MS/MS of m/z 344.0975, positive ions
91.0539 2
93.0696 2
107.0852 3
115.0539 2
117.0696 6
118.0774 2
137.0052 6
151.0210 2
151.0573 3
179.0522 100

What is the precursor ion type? [M+H]+. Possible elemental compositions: C12H20Cl2F5N (+2.7 ppm), C15H21NO4S2 (-2.8 ppm), C13H15F2N5O2S (-3.6 ppm), C18H15ClFN3O (+4.2 ppm); 41 CHNOPSFCl formulas within 5 ppm. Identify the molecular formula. C15H21NO4S2. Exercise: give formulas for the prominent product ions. 179.0522 C10H11OS+; 151.0573 C9H11S+; 137.0052 C7H5OS+. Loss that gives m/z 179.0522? C5H11NO3S. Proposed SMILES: C1(C)CCc2sc(C(=O)NS(=O)(=O)CC3CCCO3)cc2C1. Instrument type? Orbitrap ID-X. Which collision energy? 60% (normalized).
